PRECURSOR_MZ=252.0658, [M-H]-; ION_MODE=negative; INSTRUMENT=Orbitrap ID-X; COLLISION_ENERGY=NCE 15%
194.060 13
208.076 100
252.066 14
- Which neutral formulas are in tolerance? C10H12ClN5O (+0.2 ppm), C9H12N5O2P (+0.9 ppm), C10H20ClNS2 (+2.0 ppm), C15H11NO3 (-3.2 ppm), C8H16FN3OS2 (+4.7 ppm); 12 CHNOPSFCl formulas within 5 ppm
- Which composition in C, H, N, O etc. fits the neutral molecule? C15H11NO3
- Write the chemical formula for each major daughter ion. 208.076 C14H10NO-, 194.060 C13H8NO-
- Class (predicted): Quinolines and derivatives / Benzoquinolines
- Proposed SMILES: O=C(O)Cn1c2ccccc2c(=O)c2ccccc21
- Name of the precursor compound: Cridanimod
